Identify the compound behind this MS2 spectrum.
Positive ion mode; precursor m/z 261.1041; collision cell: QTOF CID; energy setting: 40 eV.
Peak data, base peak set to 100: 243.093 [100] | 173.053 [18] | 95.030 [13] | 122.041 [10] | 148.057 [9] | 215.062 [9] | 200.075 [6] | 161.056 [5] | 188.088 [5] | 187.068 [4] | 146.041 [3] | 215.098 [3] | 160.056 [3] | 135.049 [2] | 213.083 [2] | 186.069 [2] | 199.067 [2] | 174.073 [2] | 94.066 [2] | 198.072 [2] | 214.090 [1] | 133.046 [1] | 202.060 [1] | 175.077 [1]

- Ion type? [M+H]+
- Molecular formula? C14H13FN2O2
- What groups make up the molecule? carboxylic acid; benzene ring; pyrazole; aryl fluoride
- What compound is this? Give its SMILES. O=C(O)c1nn(-c2cccc(F)c2)c2c1CCCC2
